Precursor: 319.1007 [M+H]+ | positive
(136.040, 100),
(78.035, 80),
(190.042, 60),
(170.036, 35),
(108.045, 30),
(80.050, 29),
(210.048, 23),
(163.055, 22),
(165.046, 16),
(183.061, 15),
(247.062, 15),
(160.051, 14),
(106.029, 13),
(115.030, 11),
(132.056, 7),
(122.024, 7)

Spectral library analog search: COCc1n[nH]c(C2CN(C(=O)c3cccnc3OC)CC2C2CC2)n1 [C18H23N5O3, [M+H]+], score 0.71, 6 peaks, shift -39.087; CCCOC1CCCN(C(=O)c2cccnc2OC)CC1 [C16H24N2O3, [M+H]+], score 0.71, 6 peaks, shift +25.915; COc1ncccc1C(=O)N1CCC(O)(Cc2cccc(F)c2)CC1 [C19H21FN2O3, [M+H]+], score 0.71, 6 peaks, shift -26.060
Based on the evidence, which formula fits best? C15H12F2N4O2
Main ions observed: 247.062 C14H7N4O+, 210.048 C9H6F2N3O+, 136.040 C7H6NO2+
Structure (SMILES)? COc1ncccc1C(=O)Nc1ccc2[nH]c(C(F)F)nc2c1
MS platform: Bruker timsTOF Pro 2
CE: 60 eV
CCS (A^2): 175.4
